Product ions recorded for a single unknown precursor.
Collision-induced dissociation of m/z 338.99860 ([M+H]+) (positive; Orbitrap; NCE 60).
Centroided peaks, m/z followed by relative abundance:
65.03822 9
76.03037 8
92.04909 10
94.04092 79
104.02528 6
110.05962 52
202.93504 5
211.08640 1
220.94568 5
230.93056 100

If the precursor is [M+H]+, then M = 338.99860 - 1.0073 = 337.9913 Da.
The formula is C13H11IN2O (-0.9 ppm, RDBE 9).
Fragment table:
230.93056 C7H4IO+, loss of C6H8N2
202.93504 C6H4I+, loss of C7H8N2O
104.02528 C7H4O+, loss of C6H8IN2
92.04909 C6H6N+, loss of C7H6INO
76.03037 C6H4+, loss of C7H8IN2O
The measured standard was 2-iodo-N-(3-methylpyridin-2-yl)benzamide (C13H11IN2O), SMILES c1cnc(NC(=O)c2ccccc2I)c(C)c1.
